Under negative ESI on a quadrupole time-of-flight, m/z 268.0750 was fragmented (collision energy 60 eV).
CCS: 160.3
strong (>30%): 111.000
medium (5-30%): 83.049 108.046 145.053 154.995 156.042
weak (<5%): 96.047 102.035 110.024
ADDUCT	[M-H]-
FORMULA	C13H16ClNO3
PRECURSOR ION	C13H15ClNO3-
FRAGMENTS	145.053 C9H7NO-, 111.000 C6H4Cl-, 110.024 C5H4NO2-, 108.046 C6H6NO-, 102.035 C7H4N-, 96.047 C5H6NO-, 83.049 C5H7O-
RDBE	6
SMILES	O=C(NC1(CCO)CCOC1)c1ccc(Cl)cc1
